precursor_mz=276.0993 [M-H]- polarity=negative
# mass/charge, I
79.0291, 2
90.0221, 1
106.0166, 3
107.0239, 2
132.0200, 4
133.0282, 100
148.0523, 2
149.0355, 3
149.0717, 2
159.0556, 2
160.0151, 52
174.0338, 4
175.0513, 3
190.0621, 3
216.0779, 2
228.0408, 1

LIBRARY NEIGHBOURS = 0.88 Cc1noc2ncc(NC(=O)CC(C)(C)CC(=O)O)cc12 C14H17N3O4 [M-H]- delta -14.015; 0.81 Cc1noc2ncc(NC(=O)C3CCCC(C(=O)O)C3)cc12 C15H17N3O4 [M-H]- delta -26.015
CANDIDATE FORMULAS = C13H15N3O4 (+1.2 ppm), C10H16FN3O5 (-3.0 ppm), C10H19ClF3NO2 (+3.4 ppm), C13H18ClF2NO (+7.5 ppm); 21 CHNOPSFCl formulas within 10 ppm
FORMULA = C13H15N3O4
FRAGMENTS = 175.0513 C9H7N2O2-; 160.0151 C7H2N3O2-; 132.0200 C6H2N3O-
GROUPS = carboxylic acid, amide, pyridine
SMILES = Cc1noc2ncc(NC(=O)CC(C)CC(=O)O)cc12
INSTRUMENT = Bruker timsTOF Pro 2
COLLISION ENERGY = 40 eV
CCS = 164.8
